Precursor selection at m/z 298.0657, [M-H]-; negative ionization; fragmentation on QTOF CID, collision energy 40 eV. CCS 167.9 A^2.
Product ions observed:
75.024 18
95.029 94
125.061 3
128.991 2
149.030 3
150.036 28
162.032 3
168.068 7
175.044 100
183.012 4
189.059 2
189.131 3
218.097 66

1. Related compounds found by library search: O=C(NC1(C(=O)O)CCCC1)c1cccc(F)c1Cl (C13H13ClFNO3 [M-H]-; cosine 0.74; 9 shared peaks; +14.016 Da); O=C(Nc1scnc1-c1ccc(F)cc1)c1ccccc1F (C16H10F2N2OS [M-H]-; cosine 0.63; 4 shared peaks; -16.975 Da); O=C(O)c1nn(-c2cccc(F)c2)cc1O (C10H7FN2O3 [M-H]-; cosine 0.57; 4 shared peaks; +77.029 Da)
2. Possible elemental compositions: C14H15ClFNO3 (+1.8 ppm), C9H19Cl2N5S (-2.8 ppm), C12H12ClF2N5 (-6.5 ppm), C7H9F4N7O2 (-8.1 ppm); 49 CHNOPSFCl formulas within 10 ppm
3. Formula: C14H15ClFNO3
4. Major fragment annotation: 218.097 C13H13FNO-; 175.044 C10H6FNO-; 95.029 C6H4F-
5. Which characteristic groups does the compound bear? carboxylic acid, amide, benzene ring, aryl fluoride, aryl chloride
6. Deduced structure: O=C(NC1(C(=O)O)CCCCC1)c1cccc(F)c1Cl
